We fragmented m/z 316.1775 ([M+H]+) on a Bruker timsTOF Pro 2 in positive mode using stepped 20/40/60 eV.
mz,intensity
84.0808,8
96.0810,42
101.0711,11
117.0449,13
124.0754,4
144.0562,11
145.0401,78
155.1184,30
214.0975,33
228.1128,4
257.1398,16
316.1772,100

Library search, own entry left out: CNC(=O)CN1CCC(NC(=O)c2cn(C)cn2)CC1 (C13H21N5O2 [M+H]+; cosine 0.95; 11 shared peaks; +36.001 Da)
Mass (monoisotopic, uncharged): 315.1695
Deduce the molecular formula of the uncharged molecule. C16H21N5O2
What's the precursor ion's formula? C16H22N5O2+
Which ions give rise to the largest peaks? 257.1398 C14H17N4O+, 214.0975 C12H12N3O+, 155.1184 C8H15N2O+, 145.0401 C8H5N2O+, 96.0810 C6H10N+
Structure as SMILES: CNC(=O)CN1CCC(NC(=O)c2cn3ccccc3n2)CC1
